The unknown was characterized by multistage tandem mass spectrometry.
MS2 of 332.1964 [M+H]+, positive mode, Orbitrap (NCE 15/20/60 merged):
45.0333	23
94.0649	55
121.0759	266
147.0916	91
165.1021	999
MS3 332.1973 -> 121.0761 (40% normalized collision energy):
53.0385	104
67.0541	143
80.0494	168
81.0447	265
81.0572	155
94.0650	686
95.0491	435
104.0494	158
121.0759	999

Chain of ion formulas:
C18H26N3O3+ -(C11H17NO3)-> C7H9N2+
Q: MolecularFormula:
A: C18H25N3O3
Q: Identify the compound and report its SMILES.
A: COc1ccc(OC)c(CNC2CCCc3c2cnn3CCO)c1
